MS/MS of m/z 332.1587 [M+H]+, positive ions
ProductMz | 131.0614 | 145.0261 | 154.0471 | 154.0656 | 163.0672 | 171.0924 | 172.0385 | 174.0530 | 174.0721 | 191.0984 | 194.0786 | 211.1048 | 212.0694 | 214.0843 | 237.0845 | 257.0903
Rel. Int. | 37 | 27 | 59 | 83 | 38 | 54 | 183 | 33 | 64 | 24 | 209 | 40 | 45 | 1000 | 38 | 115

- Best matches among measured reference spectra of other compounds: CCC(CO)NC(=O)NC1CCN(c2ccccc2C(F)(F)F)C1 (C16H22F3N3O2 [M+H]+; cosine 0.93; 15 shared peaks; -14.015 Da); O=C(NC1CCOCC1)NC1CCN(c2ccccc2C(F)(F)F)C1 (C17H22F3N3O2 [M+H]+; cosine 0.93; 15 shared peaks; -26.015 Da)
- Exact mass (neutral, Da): 331.1508
- Which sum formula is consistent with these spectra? C15H20F3N3O2
- Which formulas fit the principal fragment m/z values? 257.0903 C12H12F3N2O+; 214.0843 C11H11F3N+; 174.0530 C8H7F3N+
- functional_groups: alcohol, aniline nitrogen, urea, benzene ring, pyrrolidine, trifluoromethyl
- Please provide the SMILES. CC(O)CNC(=O)NC1CCN(c2ccccc2C(F)(F)F)C1
- Instrument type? Bruker timsTOF Pro 2
- Which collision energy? 40 eV
- Collision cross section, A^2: 170.2
